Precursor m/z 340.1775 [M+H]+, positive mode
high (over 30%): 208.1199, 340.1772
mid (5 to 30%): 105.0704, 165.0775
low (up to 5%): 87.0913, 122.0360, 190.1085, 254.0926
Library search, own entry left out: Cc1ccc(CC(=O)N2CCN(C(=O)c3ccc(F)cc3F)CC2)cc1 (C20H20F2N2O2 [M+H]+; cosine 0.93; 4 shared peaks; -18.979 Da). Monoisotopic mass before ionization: 339.1695. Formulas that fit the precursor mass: C12H27Cl2N7 (-0.8 ppm), C18H21N5O2 (+2.1 ppm), C10H22F5N5O2 (+2.5 ppm), C10H26ClN9S (-5.4 ppm), C15H27F2NO3S (+6.6 ppm); 33 CHNOPSFCl formulas within 10 ppm. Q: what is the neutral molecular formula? C18H21N5O2. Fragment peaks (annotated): 208.1199 C9H14N5O+; 165.0775 C7H9N4O+; 105.0704 C8H9+; 87.0913 C4H11N2+. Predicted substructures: amide; benzene ring; piperazine. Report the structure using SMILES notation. Cc1ccc(CC(=O)N2CCN(C(=O)c3nccnc3N)CC2)cc1. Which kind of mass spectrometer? Bruker timsTOF Pro 2. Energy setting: 20 eV. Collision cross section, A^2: 171.4.
